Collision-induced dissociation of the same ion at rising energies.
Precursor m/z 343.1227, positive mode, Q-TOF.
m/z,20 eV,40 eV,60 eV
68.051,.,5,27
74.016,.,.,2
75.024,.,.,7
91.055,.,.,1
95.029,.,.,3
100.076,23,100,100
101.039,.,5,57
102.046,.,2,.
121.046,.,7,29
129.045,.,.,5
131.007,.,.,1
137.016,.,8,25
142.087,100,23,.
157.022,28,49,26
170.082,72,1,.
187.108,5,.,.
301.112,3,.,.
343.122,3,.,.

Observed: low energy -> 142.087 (C7H12NO2+) base peak; high energy -> 100.076 (C5H10NO+) base peak.
adduct	[M+H]+
formula	C16H20ClFN2O3
smiles	COC1CC(C(=O)NC(C)c2ccc(F)cc2Cl)N(C(C)=O)C1
